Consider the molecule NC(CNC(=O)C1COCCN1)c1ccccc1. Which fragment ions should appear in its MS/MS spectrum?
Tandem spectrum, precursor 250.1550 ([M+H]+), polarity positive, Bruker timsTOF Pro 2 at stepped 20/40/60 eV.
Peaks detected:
BIG PEAKS: 86.0610 [C4H8NO+],103.0553 [C8H7+],120.0818 [C8H10N+],148.0765 [C9H10NO+],233.1303 [C13H17N2O2+]. MID-SIZE PEAKS: 77.0394 [C6H5+],147.0927 [C9H11N2+],232.1454 [C13H18N3O+].
